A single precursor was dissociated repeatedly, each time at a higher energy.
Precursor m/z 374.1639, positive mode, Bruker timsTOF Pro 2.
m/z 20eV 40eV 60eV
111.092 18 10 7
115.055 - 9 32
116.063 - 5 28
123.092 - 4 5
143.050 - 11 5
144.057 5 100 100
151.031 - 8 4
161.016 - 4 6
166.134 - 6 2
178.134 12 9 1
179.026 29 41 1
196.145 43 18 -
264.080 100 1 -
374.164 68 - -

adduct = [M+H]+
formula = C20H24ClN3O2
smiles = Cc1nn(C)c(C)c1C1OCCC1NC(=O)C1CC1c1ccc(Cl)cc1
